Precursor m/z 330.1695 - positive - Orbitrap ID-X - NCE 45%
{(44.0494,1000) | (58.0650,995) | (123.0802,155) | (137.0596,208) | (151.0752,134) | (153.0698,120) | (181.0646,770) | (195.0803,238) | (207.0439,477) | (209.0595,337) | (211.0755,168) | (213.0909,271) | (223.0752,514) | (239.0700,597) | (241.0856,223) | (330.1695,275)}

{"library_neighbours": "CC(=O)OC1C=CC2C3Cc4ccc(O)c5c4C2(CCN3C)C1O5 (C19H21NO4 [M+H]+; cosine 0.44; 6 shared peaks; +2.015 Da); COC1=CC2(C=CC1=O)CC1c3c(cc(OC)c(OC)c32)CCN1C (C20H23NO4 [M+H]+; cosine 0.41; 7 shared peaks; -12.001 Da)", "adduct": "[M+H]+", "formula": "C19H23NO4", "fragments": "239.0700 C15H11O3+; 223.0752 C15H11O2+; 181.0646 C13H9O+; 58.0650 C3H8N+; 44.0494 C2H6N+", "rdbe": "9", "name": "Sinomenine", "smiles": "COC1=CC2C3Cc4ccc(OC)c(O)c4C2(CCN3C)CC1=O"}
